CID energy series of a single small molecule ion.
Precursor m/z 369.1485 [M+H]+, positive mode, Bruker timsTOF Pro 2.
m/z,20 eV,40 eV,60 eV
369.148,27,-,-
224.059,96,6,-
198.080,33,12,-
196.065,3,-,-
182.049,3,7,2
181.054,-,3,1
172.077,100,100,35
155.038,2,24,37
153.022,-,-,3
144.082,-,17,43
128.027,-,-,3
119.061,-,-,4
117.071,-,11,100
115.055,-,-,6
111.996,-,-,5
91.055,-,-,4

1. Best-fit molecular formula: C20H21ClN4O
2. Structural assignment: Cc1ccc2[nH]c(C(=O)N3CCN(c4ncccc4Cl)CC3)cc2c1C
3. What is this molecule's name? 2-[4-(3-chloropyridin-2-yl)piperazine-1-carbonyl]-4,5-dimethyl-1H-indole
